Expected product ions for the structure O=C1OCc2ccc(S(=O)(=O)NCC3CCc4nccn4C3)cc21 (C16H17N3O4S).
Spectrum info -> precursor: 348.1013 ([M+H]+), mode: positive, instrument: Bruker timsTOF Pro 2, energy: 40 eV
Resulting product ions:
348.102 (999) C16H18N3O4S+
121.077 (438) C7H9N2+
122.084 (407) C7H10N2+
96.069 (316) C5H8N2+
82.053 (186) C4H6N2+
95.061 (136) C5H7N2+
151.111 (124)
135.092 (81) C8H11N2+
122.072 (52) C6H8N3+
150.103 (42) C8H12N3+
108.068 (39) C6H8N2+
196.990 (32) C8H5O4S+
109.076 (31) C6H9N2+
81.045 (28) C4H5N2+
CCS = 171.1
